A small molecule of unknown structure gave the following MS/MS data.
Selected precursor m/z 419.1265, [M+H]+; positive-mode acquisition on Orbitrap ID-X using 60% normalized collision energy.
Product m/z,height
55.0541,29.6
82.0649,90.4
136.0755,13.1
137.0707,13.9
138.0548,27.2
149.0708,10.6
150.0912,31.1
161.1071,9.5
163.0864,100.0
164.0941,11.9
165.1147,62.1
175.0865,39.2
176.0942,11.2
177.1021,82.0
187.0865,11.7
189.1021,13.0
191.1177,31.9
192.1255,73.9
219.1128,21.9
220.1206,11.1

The [M+H]+ assignment implies a neutral mass of 419.1265 - 1.0073 = 418.1192 Da.
Candidates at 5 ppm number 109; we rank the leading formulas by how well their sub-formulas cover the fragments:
C22H19N4O3P -0.6 ppm, 100%
C21H15FN6O3 +0.6 ppm, 100%
C23H19ClN4O2 -1.0 ppm, 100%
C20H22N2O6S -1.5 ppm, 100%
Fragment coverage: C20H22N2O6S equals C22H19N4O3P. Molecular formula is C20H22N2O6S (-1.5 ppm, RDBE 11).
Interpretation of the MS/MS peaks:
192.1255 C11H16N2O+, loss of C9H7O5S
191.1177 C11H15N2O+, loss of C9H8O5S
177.1021 C10H13N2O+, loss of C10H10O5S
175.0865 C10H11N2O+, loss of C10H12O5S
165.1147 C10H15NO+, loss of C10H8NO5S
163.0864 C9H11N2O+, loss of C11H12O5S
150.0912 C9H12NO+, loss of C11H11NO5S
82.0649 C5H8N+, loss of C15H15NO6S
55.0541 C4H7+, loss of C16H16N2O6S
Identified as C1COc2cc(S(=O)(=O)Nc3ccc(N4CCCCC4=O)c(OC)c3)ccc2O1 (molecular formula C20H22N2O6S).
